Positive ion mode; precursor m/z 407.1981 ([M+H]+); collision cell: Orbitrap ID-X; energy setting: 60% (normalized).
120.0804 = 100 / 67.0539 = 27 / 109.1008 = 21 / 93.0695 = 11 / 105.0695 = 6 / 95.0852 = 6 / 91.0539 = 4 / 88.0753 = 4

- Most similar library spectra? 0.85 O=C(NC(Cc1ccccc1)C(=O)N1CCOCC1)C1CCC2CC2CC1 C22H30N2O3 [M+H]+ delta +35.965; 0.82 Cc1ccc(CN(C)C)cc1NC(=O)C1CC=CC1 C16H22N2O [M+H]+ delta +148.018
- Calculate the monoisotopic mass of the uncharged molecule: 406.1926
- What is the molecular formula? C21H30N2O4S
- Neutral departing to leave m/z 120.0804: C13H21NO4S
- Which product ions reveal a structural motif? 91.0539 = benzyl/tropylium
- Report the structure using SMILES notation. O=C(CC1CC2CCC1C2)NCc1ccccc1CS(=O)(=O)N1CCOCC1
